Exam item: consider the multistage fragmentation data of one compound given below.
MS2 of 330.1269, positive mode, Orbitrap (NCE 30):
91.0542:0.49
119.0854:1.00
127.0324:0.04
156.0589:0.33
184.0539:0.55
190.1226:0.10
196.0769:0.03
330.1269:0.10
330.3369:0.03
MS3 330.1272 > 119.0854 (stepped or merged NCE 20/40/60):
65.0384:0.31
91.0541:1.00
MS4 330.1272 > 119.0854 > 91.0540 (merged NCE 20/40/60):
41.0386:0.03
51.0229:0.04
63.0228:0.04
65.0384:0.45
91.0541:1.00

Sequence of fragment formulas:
C17H20N3O2S+ -(C8H9N3O2S)-> C9H11+ -(C2H4)-> C7H7+
Which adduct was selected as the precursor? [M+H]+. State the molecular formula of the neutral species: C17H19N3O2S. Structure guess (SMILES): C(C)C(C(=O)N1CCN(c2nccs2)C(=O)C1)c1ccccc1. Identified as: 4-(2-phenylbutanoyl)-1-(1,3-thiazol-2-yl)piperazin-2-one.
